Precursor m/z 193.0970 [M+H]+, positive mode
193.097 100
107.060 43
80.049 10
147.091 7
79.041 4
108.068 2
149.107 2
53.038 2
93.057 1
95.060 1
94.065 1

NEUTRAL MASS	192.0899
FORMULA	C10H12N2O2
PRECURSOR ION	C10H13N2O2+
NEUTRAL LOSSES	CH2O2 (formic acid (or H2O + CO)) to 147.091
SMILES	O=C(O)C1CCN(c2ccncc2)C1
INSTRUMENT	Orbitrap ID-X, MSn scans merged into one pseudo-MS2
COLLISION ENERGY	merged NCE 15/20/40/60
